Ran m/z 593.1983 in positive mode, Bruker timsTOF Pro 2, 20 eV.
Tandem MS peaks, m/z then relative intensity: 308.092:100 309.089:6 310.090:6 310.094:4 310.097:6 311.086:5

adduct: [2M+Na]+
neutral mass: 285.1035
formula: C13H19NO4S
fragments: 308.092 C13H19NNaO4S+
